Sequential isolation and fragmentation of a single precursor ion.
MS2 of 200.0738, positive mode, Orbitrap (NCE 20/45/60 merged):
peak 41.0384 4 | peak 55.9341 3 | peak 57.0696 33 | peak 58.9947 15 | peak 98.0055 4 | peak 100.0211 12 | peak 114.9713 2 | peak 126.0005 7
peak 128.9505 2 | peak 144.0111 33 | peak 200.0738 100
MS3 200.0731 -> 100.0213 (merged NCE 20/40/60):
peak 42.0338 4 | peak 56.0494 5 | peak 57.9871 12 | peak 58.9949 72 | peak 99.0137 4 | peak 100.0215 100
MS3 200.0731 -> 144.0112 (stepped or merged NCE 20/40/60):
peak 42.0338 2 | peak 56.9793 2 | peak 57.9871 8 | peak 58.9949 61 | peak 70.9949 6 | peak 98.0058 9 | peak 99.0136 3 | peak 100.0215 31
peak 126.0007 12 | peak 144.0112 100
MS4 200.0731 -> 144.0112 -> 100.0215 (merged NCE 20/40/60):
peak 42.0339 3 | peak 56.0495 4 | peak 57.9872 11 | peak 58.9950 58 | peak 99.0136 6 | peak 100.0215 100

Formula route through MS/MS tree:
C9H14NO2S+ -(C5H8O2)-> C4H6NS+
C9H14NO2S+ -(C4H8)-> C5H6NO2S+ -(CO2)-> C4H6NS+
1. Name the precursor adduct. [M+H]+
2. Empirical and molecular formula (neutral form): C9H13NO2S
3. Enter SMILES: C(=O)(O)c1cnc(CC(C)(C)C)s1
